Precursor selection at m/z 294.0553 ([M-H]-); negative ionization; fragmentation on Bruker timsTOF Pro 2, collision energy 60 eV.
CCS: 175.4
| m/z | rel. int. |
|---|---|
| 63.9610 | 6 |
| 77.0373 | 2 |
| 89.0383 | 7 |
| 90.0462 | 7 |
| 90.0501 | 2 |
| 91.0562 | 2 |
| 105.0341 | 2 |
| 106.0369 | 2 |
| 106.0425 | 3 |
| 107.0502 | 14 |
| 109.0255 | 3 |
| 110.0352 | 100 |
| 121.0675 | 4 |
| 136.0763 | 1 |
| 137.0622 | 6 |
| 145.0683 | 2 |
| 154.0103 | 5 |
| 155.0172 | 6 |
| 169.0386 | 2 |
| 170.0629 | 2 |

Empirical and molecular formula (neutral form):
C12H13N3O4S
Molecular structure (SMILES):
COCc1cccc(S(=O)(=O)Nc2ccc(O)nn2)c1
What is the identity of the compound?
N-(6-hydroxypyridazin-3-yl)-3-(methoxymethyl)benzene-1-sulfonamide
